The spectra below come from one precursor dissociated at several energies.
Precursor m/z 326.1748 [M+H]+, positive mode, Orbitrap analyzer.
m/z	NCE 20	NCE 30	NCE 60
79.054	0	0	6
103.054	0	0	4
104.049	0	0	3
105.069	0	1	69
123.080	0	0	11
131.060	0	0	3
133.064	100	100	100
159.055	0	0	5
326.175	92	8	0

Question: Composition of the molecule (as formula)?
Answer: C20H23NO3
Question: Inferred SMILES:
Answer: COc1cc2c(cc1OC)CN(C(=O)c1cccc(C)c1C)CC2
Question: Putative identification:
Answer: (6,7-dimethoxy-3,4-dihydroisoquinolin-2(1H)-yl)(2,3-dimethylphenyl)methanone
